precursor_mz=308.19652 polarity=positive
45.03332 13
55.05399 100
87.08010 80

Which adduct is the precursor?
[M+H]+
What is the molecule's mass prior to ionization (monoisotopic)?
307.1896
Which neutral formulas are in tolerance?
C16H25N3O3 (-1.1 ppm), C9H25N9OS (-3.4 ppm), C9H22FN9O2 (+3.9 ppm), C16H28ClF2N (+4.6 ppm); 8 CHNOPSFCl formulas within 5 ppm
Which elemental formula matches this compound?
C16H25N3O3
Formula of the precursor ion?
C16H26N3O3+
Peak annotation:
87.08010 C5H11O+; 55.05399 C4H7+; 45.03332 C2H5O+
What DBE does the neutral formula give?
6
2D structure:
COCC(C)(C)C(=O)N1CCCC(c2noc(C3CC3)n2)C1
Instrument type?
Orbitrap ID-X
Which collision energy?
NCE 60%
